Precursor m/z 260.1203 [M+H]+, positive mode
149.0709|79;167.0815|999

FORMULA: C14H14FN3O
SMILES: O=C(Nc1ccccc1F)c1cn2c(n1)CCCC2
INSTRUMENT: Orbitrap ID-X
COLLISION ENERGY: 30% (normalized)
